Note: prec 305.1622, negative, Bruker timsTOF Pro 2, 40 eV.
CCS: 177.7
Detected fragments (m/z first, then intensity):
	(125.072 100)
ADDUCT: [M-H]-
CANDIDATE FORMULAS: C15H22N4O3 (+0.9 ppm), C13H24F2N4S (+1.6 ppm), C9H23N8O2P (+4.3 ppm), C10H22F4N4O2 (+5.2 ppm), C11H18N10O (+9.7 ppm); 16 CHNOPSFCl formulas within 10 ppm
FORMULA: C15H22N4O3
PRECURSOR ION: C15H21N4O3-
FRAGMENTS: 125.072 C6H9N2O-
RDBE: 7
GROUPS: lactam, urea
SMILES: CCC(NC(=O)N1CC(=O)N(C2CC2)C1)c1c(C)noc1C
NAME: 3-cyclopropyl-N-[1-(3,5-dimethyl-1,2-oxazol-4-yl)propyl]-4-oxoimidazolidine-1-carboxamide
